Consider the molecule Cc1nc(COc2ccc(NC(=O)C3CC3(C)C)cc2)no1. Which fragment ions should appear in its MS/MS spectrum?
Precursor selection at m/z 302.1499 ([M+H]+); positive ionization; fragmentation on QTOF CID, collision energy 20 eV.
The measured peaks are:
97.0650, 62%
122.0609, 10%
123.0557, 16%
147.0557, 20%
164.0826, 98%
165.0666, 10%
204.0772, 12%
206.0930, 97%
230.1300, 15%
242.1299, 6%
260.1398, 100%
302.1505, 44%
